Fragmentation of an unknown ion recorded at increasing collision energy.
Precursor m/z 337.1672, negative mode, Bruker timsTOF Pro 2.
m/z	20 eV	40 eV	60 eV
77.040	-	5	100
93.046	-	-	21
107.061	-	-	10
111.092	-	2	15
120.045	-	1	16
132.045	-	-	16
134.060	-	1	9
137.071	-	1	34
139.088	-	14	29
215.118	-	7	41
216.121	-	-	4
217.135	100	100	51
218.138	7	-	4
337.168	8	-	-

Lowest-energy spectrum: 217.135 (C13H17N2O-) on top. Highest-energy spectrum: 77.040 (C6H5-) on top.
1. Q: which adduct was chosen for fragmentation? [M-H]-
2. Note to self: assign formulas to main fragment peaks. 217.135 C13H17N2O-, 215.118 C13H15N2O-, 139.088 C7H11N2O-, 137.071 C7H9N2O-, 132.045 C8H6NO-, 120.045 C7H6NO-, 111.092 C6H11N2-, 93.046 C5H5N2-
3. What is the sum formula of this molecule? C19H22N4O2
4. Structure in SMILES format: O=C(NCC1CCCCN1C(=O)Nc1cccnc1)c1ccccc1
